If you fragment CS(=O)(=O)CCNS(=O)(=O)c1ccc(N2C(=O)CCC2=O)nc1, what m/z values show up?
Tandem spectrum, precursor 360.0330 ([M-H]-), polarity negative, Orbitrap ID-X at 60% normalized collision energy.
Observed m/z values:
93.001	100	C2H5O2S-
78.985	100	CH3O2S-
63.962	94	O2S-
134.035	17
44.998	17
79.957	12	O3S-
190.062	11
77.978	11	CH2O2S-
